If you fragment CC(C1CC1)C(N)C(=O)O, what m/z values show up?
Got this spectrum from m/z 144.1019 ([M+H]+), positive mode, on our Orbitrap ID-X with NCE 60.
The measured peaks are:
- strong, over 30%: 41.038 [C3H5+] / 42.034 [C2H4N+] / 53.038 [C4H5+] / 55.054 [C4H7+] / 56.049 [C3H6N+] / 79.054 [C6H7+] / 81.070 [C6H9+]
- medium, 5 to 30%: 43.018 [C2H3O+] / 43.054 [C3H7+] / 57.057 [C3H7N+] / 82.065 [C5H8N+] / 83.073 [C5H9N+]
